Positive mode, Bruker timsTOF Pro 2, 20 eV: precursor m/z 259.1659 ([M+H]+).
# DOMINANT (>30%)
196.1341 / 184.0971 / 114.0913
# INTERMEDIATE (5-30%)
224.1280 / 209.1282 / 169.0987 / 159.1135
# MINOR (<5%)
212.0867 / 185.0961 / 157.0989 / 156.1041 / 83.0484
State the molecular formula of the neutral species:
C12H22N2O4
What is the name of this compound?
1-(3-hydroxy-3-methylbutanoyl)-2-(methoxymethyl)pyrrolidine-2-carboxamide
Structure, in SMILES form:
COCC1(C(N)=O)CCCN1C(=O)CC(C)(C)O
